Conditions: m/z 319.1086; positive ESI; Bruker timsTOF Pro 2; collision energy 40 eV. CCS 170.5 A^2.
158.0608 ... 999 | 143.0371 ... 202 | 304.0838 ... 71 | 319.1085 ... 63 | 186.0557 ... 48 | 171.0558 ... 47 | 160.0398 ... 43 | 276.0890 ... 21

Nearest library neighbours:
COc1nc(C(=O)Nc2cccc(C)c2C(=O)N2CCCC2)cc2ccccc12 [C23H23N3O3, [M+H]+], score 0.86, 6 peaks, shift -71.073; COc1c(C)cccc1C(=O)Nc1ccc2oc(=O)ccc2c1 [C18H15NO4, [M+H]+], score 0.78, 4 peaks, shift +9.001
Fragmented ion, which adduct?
[M+H-H2O]+
Neutral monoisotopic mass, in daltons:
336.1110
Deduce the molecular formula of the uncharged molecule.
C19H16N2O4
Double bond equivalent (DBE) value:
13
Identify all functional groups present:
amide, benzene ring, pyridine
Best-matching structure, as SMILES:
O=C(Cn1ccc(=O)c2ccccc21)NCc1ccc2c(c1)OCO2
Annotated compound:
N-[(1,3-dioxaindan-5-yl)methyl]-2-(4-oxo-1,4-dihydroquinolin-1-yl)acetamide
